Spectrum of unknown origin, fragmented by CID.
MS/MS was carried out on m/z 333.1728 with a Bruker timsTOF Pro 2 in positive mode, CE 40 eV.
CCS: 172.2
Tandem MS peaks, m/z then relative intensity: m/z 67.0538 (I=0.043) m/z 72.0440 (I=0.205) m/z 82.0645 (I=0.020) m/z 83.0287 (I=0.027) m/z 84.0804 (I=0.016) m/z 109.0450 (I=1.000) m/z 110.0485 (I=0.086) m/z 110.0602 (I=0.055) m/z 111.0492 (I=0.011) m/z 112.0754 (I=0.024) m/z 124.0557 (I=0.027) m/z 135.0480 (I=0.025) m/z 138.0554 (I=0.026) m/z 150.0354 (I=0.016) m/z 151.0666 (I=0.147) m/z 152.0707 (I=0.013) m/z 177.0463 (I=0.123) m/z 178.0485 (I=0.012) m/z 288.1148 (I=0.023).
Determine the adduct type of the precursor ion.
[M+H]+
Top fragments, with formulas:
177.0463 C9H6FN2O+; 151.0666 C8H8FN2+; 110.0602 C6H8NO+; 109.0450 C7H6F+; 72.0440 C3H6NO+
Anyone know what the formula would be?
C17H21FN4O2
rdbe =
9
Which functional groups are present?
urea, benzene ring, piperidine, aryl fluoride
Report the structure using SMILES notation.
CN(C)C(=O)N1CCC(c2nc(Cc3ccc(F)cc3)no2)CC1
